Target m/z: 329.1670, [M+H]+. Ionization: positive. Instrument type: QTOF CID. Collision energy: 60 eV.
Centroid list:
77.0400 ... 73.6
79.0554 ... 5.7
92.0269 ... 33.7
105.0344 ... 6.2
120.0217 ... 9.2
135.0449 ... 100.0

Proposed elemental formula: C19H21FN2O2
Q: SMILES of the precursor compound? COc1ccccc1C(=O)N1CCN(c2cccc(F)c2)CC1C
Compound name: 4-(3-fluorophenyl)-1-(2-methoxybenzoyl)-2-methylpiperazine
